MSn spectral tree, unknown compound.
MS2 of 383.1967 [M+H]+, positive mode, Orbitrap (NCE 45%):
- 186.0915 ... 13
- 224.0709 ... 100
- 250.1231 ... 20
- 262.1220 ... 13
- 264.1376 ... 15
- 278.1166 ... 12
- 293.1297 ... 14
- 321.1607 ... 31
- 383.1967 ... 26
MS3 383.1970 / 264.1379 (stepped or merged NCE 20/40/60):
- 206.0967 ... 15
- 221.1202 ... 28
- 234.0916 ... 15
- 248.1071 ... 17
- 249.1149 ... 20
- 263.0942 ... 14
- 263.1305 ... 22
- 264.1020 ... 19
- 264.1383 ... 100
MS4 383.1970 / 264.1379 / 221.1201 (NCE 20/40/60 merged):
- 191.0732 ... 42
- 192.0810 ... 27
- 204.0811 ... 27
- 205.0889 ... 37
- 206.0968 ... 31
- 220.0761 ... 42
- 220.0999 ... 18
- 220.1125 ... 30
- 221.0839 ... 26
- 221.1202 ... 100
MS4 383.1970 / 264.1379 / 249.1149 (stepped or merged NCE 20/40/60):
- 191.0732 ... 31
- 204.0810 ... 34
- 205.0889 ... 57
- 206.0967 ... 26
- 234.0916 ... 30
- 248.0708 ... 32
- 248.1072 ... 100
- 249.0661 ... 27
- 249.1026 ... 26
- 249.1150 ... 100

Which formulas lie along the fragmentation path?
C22H27N2O4+, minus C4H9NO3 gives C18H18NO+, minus C2H3O gives C16H15N+
C22H27N2O4+, minus C4H9NO3 gives C18H18NO+, minus CH3 gives C17H15NO+
{"formula": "C22H26N2O4", "smiles": "CC=C1CN2CCC34C(=Nc5ccc(OC)cc53)C2CC1C4(CO)C(=O)OC", "name": "Nerbobscurine"}
